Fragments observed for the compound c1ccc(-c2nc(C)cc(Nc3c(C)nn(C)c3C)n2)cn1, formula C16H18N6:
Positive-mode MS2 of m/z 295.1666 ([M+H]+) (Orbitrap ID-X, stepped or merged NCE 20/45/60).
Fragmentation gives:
above 30% of base peak:
295.1667 [C16H19N6+]
5-30%:
56.0495,105.0447 [C6H5N2+],109.0760 [C6H9N2+],174.1028,187.0980 [C10H11N4+]
below 5%:
170.0714 [C10H8N3+],199.0980 [C11H11N4+]
